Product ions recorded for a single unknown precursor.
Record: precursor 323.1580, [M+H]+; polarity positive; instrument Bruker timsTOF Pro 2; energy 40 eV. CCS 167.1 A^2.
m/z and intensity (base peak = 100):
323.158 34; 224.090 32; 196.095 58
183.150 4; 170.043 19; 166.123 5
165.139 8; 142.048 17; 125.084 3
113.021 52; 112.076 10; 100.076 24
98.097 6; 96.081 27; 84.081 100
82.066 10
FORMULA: C14H21F3N2O3
SMILES: O=C(COCC(F)(F)F)N1CCCC(N2CCCCC2=O)C1
